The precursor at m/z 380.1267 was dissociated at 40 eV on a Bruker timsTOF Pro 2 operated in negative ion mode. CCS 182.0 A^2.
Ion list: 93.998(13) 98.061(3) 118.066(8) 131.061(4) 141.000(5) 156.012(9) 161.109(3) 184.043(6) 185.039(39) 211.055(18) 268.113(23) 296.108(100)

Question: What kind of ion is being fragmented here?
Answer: [M-H]-
Question: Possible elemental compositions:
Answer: C12H23F4N3O4S (-1.5 ppm), C15H22F3N3O3S (+1.5 ppm), C10H17F2N9O5 (+5.0 ppm), C15H19F4N3O4 (+7.4 ppm), C11H24ClF3N5O2P (+8.3 ppm); 111 CHNOPSFCl formulas within 10 ppm
Question: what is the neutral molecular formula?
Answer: C15H22F3N3O3S
Question: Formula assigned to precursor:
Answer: C15H21F3N3O3S-
Question: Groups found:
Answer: alcohol; tertiary amine; aniline nitrogen; sulfonamide; benzene ring; piperazine; trifluoromethyl
Question: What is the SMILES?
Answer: CNS(=O)(=O)c1ccccc1N1CCN(CC(O)CC(F)(F)F)CC1
Question: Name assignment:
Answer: N-methyl-2-[4-(4,4,4-trifluoro-2-hydroxybutyl)piperazin-1-yl]benzene-1-sulfonamide
